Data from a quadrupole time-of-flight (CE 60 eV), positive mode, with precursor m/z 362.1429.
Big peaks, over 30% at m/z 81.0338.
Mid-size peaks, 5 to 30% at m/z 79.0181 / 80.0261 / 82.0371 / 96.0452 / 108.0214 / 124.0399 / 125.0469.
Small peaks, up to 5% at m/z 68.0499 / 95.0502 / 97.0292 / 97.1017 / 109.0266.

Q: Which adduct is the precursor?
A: [M+H]+
Q: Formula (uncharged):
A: C19H23NO4S
Q: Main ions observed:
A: 96.0452 C5H6NO+, 81.0338 C5H5O+, 79.0181 C5H3O+
Q: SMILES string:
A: O=C(NC1CCCCCC1)c1ccc(CS(=O)(=O)c2ccccc2)o1
